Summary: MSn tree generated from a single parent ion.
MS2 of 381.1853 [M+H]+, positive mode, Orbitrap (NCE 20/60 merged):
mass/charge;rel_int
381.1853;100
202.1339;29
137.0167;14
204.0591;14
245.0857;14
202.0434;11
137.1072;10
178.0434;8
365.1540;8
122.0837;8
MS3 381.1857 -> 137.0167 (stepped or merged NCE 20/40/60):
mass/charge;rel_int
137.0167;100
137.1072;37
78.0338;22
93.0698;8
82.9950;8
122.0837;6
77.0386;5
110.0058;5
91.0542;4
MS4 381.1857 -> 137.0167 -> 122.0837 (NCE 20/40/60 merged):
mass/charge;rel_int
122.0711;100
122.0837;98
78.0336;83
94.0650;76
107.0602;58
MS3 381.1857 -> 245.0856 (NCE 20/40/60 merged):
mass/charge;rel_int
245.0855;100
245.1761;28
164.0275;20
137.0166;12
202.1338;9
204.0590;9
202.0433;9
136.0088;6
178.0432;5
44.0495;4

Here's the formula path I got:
C20H25N6S+ -(C14H20N4)-> C6H5N2S+
C20H25N6S+ -(C8H12N2)-> C12H13N4S+
Formula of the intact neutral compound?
C20H24N6S
Identify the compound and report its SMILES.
CC(C)(C)c1ccc(N2CC3CN(c4nc5cnccc5s4)CC3C2)nn1
